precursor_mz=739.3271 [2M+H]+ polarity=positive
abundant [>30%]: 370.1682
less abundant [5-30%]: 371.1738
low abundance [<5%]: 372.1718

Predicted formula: C19H20FN5O2. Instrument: Bruker timsTOF Pro 2. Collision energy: 20 eV. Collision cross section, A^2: 266.2.
